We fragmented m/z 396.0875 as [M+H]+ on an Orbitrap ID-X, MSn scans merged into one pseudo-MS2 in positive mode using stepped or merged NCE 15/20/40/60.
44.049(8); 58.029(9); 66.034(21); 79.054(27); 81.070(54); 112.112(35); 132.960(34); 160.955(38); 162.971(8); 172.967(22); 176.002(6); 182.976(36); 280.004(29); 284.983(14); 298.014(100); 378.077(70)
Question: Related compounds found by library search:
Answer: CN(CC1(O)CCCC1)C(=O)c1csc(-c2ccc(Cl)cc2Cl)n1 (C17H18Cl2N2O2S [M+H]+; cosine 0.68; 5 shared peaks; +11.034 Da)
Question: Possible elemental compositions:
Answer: C18H19Cl2N3O3 (-0.3 ppm), C13H22Cl2F3N3OS (-2.7 ppm), C9H17F4N7O2S2 (-4.8 ppm); 84 CHNOPSFCl formulas within 5 ppm
Question: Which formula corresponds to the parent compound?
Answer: C18H19Cl2N3O3
Question: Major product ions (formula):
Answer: 378.077 C18H18Cl2N3O2+, 298.014 C12H10Cl2N3O2+, 280.004 C12H8Cl2N3O+, 160.955 C6H3Cl2O+, 132.960 C5H3Cl2+, 112.112 C7H14N+, 81.070 C6H9+, 79.054 C6H7+
Question: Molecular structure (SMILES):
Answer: CN(CC1(O)CCCC1)C(=O)c1ccc(Oc2cccc(Cl)c2Cl)nn1
